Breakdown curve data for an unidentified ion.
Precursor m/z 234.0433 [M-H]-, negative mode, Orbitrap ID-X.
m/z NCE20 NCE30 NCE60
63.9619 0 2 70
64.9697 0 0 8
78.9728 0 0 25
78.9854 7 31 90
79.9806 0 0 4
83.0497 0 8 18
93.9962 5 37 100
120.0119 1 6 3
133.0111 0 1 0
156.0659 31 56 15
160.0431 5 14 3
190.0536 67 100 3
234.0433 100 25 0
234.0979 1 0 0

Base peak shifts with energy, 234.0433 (C8H12NO5S-) first, then 93.9962 (CH4NO2S-) at the top of the ramp.
{"fragments": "190.0536 C7H12NO3S-, 160.0431 C6H10NO2S-, 156.0659 C7H10NO3-, 93.9962 CH4NO2S-, 83.0497 C5H7O-, 78.9854 CH3O2S-, 78.9728 HNO2S-, 63.9619 O2S-", "formula": "C8H13NO5S", "smiles": "CS(=O)(=O)N1CC2COCC2(C(=O)O)C1"}
